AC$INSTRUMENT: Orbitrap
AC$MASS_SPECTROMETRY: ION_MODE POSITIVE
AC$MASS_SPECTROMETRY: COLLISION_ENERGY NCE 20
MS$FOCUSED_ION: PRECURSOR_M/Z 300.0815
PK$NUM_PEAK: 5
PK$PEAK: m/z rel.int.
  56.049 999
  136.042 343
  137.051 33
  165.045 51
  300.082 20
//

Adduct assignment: [M+H]+. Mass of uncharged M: 299.0740. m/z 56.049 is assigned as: C3H6N+. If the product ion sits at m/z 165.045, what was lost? C4H9NO2S. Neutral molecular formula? C12H14FN3O3S. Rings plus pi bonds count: 7. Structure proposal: CS(=O)(=O)CCC(N)c1nc(-c2ccccc2F)no1.
